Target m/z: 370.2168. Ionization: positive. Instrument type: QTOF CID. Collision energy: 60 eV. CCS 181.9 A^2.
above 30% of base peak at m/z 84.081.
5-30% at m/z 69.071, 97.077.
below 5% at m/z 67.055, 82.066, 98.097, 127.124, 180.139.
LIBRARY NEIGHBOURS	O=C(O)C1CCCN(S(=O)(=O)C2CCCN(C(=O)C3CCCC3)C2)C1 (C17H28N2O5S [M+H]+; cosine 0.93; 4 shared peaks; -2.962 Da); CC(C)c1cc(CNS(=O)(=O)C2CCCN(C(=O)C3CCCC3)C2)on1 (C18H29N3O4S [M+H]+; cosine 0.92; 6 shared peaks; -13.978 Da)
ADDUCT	[M+H]+
FORMULA	C18H31N3O3S
DIAGNOSTIC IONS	84.081 = tetrahydropyridinium (piperidine type)
RDBE	5
SMILES	O=C(C1CCCC1)N1CCCC(S(=O)(=O)N2CCN(C3CC3)CC2)C1
